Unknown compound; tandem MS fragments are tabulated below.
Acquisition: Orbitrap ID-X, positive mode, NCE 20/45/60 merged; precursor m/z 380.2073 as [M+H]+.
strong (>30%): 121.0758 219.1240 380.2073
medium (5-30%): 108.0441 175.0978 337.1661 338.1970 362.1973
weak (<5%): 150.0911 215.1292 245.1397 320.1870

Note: [M+H]+ assumed; M = 380.2073 - 1.0073 = 379.2000 Da.
At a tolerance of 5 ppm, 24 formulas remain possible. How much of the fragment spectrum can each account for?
C16H26ClN9 +0.1 ppm, 92%
C21H25N5O2 -2.1 ppm, 100%
C12H27FN9O2P -2.4 ppm, 100%
C14H30FN7S2 +3.2 ppm, 82%
Tie-break: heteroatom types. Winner C21H25N5O2 (-2.1 ppm, RDBE 12); runner-up C12H27FN9O2P needs more element kinds.
Working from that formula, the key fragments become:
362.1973 C21H24N5O+, loss of water (H2O)
338.1970 C19H24N5O+, loss of C2H2O
337.1661 C19H21N4O2+, loss of C2H5N
219.1240 C11H15N4O+, loss of C10H11NO
215.1292 C12H15N4+, loss of C9H11NO2
175.0978 C9H11N4+, loss of C12H15NO2
150.0911 C9H12NO+, loss of C12H14N4O
Spectrum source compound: CC(=O)c1ccc(N2CCN(C(=O)c3cc(N4CCCC4)ncn3)CC2)cc1, C21H25N5O2.
